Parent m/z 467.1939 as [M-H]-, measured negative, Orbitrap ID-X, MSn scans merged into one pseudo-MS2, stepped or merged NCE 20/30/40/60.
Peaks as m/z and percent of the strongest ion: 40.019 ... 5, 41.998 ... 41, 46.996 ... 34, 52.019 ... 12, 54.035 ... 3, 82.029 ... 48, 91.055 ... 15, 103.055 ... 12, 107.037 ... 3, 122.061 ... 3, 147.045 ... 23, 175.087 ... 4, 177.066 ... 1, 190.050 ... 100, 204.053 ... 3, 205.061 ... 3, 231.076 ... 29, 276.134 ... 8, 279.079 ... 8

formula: C24H28N4O6
smiles: O=C(O)C(Cc1ccccc1)NC(=O)N1CCN(C(=O)NC(Cc2ccccc2)C(=O)O)CC1
